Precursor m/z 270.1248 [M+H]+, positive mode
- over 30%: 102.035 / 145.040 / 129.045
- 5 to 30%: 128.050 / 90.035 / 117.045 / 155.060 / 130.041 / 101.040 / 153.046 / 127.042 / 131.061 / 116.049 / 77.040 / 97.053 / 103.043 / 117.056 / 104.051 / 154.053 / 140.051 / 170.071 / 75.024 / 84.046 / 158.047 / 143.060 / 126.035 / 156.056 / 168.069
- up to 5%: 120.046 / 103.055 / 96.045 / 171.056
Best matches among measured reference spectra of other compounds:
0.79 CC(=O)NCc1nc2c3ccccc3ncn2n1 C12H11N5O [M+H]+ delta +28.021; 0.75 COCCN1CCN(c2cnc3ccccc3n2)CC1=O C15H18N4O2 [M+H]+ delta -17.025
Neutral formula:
C15H15N3O2
To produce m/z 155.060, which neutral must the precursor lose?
C5H9NO2
What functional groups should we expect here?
amide; nitrile; benzene ring
Structure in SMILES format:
CCN(C(=O)c1oc(C)nc1C)c1ccc(C#N)cc1
Molecule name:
N-(4-cyanophenyl)-N-ethyl-2,4-dimethyl-1,3-oxazole-5-carboxamide
Instrument:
Bruker timsTOF Pro 2
Collision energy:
60 eV
CCS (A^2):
167.2
